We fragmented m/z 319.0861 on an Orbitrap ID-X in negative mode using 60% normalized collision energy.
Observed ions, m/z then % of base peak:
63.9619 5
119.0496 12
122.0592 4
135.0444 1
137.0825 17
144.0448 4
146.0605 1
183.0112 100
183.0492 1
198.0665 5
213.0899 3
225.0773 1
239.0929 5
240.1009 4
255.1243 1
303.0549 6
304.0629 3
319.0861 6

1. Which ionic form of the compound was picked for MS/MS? [M-H]-
2. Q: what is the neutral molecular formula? C14H16N4O3S
3. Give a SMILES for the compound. c1nc(N(C)C)ncc1NS(=O)(=O)c1ccc2c(c1)CCO2
